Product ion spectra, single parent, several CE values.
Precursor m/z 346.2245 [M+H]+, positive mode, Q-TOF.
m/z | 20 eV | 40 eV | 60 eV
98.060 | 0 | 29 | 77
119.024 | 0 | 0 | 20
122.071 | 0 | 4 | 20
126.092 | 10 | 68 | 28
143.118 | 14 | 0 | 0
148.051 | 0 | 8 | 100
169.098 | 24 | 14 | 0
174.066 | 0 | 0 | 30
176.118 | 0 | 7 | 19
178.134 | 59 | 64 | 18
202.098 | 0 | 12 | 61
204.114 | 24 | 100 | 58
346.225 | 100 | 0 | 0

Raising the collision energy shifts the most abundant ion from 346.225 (C18H28N5O2+) to 148.051 (C7H6N3O+).
Interpreted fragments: 204.114 C11H14N3O+; 202.098 C11H12N3O+; 178.134 C10H16N3+; 176.118 C10H14N3+; 174.066 C9H8N3O+; 169.098 C8H13N2O2+; 148.051 C7H6N3O+; 143.118 C7H15N2O+. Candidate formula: C18H27N5O2. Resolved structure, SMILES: O=C(NCCCN1CCCC1=O)Nc1ccc(N2CCCCC2)nc1.
